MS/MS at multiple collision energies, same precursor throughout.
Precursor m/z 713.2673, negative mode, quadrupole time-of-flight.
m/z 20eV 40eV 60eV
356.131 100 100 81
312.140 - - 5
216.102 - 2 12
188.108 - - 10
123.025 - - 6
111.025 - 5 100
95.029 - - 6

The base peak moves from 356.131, C20H19FNO4-, at the lowest energy to 111.025, C6H4FO-, at the highest.
Adduct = [2M-H]-
Fragments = 356.131 C20H19FNO4-, 216.102 C13H14NO2-, 188.108 C12H14NO-, 111.025 C6H4FO-
Formula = C20H20FNO4
Smiles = O=C(O)C1CCCCN1C(=O)c1cccc(COc2cccc(F)c2)c1
